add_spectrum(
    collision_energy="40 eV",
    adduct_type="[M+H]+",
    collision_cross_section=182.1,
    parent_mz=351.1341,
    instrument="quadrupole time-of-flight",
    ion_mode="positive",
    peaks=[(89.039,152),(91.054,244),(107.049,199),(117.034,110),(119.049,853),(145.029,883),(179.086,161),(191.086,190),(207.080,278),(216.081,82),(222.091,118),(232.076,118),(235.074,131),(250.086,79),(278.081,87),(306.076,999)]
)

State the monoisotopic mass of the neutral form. 350.1267. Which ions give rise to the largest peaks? 306.076 C18H12NO4+, 232.076 C16H10NO+, 145.029 C9H5O2+, 119.049 C8H7O+, 117.034 C8H5O+, 107.049 C7H7O+, 91.054 C7H7+, 89.039 C7H5+. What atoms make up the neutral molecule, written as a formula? C20H18N2O4. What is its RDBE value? 13. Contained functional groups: amide, benzene ring. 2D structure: CCNC(=O)c1cccc(CNC(=O)c2cc3ccccc3c(=O)o2)c1.
